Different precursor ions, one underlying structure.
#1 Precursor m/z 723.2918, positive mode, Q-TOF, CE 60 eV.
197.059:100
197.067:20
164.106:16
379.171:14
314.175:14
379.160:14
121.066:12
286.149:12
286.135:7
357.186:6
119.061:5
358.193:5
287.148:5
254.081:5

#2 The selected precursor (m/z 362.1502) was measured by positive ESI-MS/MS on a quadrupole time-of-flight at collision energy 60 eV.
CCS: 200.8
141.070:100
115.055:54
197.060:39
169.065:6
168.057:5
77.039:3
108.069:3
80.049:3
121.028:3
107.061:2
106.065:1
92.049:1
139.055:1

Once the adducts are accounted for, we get 361.1423 from 723.2918 as [2M+H]+, 361.1429 from 362.1502 as [M+H]+.
1. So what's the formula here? C21H19N3O3
2. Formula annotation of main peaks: from the [2M+H]+ precursor, 254.081 C15H12NO3+; 197.059 C13H9O2+; 119.061 C7H7N2+
3. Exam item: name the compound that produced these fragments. 2-[(4-phenoxyphenyl)formamido]-N-[(pyridin-4-yl)methyl]acetamide
4. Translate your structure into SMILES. O=C(CNC(=O)c1ccc(Oc2ccccc2)cc1)NCc1ccncc1
